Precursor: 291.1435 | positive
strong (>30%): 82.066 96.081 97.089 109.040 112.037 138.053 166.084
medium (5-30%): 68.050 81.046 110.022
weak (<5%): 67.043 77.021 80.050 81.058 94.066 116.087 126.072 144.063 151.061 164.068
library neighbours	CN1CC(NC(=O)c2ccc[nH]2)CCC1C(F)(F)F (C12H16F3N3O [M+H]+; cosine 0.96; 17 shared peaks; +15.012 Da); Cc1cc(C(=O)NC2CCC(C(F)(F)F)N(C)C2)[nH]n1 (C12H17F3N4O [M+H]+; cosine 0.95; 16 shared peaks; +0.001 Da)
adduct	[M+H]+
formula	C12H17F3N4O
precursor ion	C12H18F3N4O+
fragments	166.084 C7H11F3N+; 138.053 C5H7F3N+; 112.037 C3H5F3N+; 110.022 C3H3F3N+; 109.040 C5H5N2O+; 97.089 C6H11N+; 96.081 C6H10N+; 82.066 C5H8N+
smiles	n1cn(C)cc1C(=O)NC1CCC(C(F)(F)F)N(C)C1
instrument	Bruker timsTOF Pro 2
collision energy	60 eV
ccs	159.4
